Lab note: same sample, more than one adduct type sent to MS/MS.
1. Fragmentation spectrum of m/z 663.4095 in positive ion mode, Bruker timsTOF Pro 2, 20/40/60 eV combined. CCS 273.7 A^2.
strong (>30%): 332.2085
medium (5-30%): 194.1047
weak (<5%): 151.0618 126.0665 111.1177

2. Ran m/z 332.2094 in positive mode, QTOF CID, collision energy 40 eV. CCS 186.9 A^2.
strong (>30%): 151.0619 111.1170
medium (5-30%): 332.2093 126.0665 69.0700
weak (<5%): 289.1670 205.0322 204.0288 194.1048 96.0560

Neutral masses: 331.2011 from 663.4095 as [2M+H]+; 331.2021 from 332.2094 as [M+H]+.
{"formula": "C17H25N5O2", "fragments": "from the [2M+H]+ precursor, 332.2085 C17H26N5O2+, 194.1047 C8H12N5O+, 151.0618 C6H7N4O+, 111.1177 C8H15+", "smiles": "CC1CC(C)CC(C(=O)N(C)Cc2nnc3c(=O)n(C)ccn23)C1", "name": "N,3,5-trimethyl-N-({7-methyl-8-oxo-7H,8H-[1,2,4]triazolo[4,3-a]pyrazin-3-yl}methyl)cyclohexane-1-carboxamide"}
